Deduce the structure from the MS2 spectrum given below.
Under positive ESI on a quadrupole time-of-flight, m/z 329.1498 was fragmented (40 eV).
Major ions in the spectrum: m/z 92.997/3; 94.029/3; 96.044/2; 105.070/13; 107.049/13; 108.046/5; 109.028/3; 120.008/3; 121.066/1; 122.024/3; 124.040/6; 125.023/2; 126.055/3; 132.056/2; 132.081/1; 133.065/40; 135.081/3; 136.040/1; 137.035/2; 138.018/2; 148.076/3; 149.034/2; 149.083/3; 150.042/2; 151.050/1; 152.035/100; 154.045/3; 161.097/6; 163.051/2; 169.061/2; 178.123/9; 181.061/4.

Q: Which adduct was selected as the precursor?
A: [M+H]+
Q: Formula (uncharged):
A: C18H20N2O4
Q: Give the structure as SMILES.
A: CCOc1ccc(C2CC2NC(=O)c2c[nH]c(=O)cc2OC)cc1
